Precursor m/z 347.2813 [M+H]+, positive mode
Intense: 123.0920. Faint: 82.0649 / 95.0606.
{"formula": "C20H34N4O", "fragments": "123.0920 C7H11N2+", "smiles": "CCc1nn(C)cc1CN1CCC(NC(=O)CC2CCCCC2)CC1", "instrument": "Bruker timsTOF Pro 2", "collision_energy": "40 eV", "ccs": "191.5"}
